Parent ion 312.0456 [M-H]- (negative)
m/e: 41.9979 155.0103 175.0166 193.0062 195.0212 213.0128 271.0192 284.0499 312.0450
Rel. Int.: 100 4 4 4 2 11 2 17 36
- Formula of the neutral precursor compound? C12H9F6NO2
- Main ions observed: 284.0499 C11H8F6NO-, 213.0128 C8H3F6-, 41.9979 CNO-
- Deduced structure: c1(C(F)(F)F)cc(C2OC(=O)NC2C)cc(C(F)(F)F)c1
- MS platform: Orbitrap ID-X
- Collision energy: stepped or merged NCE 15/20/60
